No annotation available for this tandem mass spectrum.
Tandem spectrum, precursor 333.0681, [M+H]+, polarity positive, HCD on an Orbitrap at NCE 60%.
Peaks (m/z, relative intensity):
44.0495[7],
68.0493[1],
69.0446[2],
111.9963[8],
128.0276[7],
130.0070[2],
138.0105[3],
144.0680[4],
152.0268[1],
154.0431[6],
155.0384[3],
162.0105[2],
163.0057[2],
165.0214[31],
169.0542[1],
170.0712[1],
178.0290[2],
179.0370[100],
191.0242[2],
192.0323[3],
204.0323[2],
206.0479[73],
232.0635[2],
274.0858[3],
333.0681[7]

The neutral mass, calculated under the [M+H]+ assumption, is 333.0681 - 1.0073 = 332.0608 Da.
Mass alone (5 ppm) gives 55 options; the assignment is C14H13ClN6S, error -0.8 ppm, RDBE 11.
Explained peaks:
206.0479 C10H9ClN3+, loss of C4H5N3S
165.0214 C8H6ClN2+, loss of C6H8N4S
128.0276 C4H6N3S+, loss of C10H8ClN3
111.9963 C3H2N3S+, loss of C11H12ClN3
44.0495 C2H6N+, loss of C12H8ClN5S
Bond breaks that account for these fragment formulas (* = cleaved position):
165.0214 *c1ncnc2ccc(Cl)cc12
Correct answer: C1CN(c2ncnc3ccc(Cl)cc23)CCN1c1cnsn1 with formula C14H13ClN6S
